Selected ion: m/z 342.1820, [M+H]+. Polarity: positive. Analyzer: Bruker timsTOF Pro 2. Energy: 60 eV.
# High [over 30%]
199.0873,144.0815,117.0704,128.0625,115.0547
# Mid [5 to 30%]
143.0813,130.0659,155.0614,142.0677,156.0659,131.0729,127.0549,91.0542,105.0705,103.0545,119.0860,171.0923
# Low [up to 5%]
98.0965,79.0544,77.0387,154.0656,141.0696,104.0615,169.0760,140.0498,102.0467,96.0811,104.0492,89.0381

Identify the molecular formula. C19H23N3O3
Q: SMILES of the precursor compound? Cc1ccc(-c2cc(C(=O)N3CCC(C)(C(=O)O)CC3)n[nH]2)c(C)c1
